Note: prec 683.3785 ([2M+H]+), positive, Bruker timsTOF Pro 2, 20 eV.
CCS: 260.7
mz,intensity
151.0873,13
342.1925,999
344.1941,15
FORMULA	C18H23N5O2
RDBE	10
SMILES	CC(C)Cn1cc(C(=O)N2CCN(C(=O)c3cccnc3)CC2)cn1
NAME	1-[1-(2-methylpropyl)-1H-pyrazole-4-carbonyl]-4-(pyridine-3-carbonyl)piperazine
